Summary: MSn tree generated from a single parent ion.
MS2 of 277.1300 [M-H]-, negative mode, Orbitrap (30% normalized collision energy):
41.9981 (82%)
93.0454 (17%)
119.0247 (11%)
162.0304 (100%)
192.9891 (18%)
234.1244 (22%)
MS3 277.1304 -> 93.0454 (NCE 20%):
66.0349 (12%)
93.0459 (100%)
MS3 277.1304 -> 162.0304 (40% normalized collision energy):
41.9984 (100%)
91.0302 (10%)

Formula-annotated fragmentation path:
C13H17N4O3- -(C8H12N2O3)-> C5H5N2-
C13H17N4O3- -(C6H13NO)-> C7H4N3O2-
FORMULA: C13H18N4O3
SMILES: CN(CC1CCOC1)C(=O)Nc1cccc(C(N)=O)n1
NAME: 6-({methyl[(oxolan-3-yl)methyl]carbamoyl}amino)pyridine-2-carboxamide
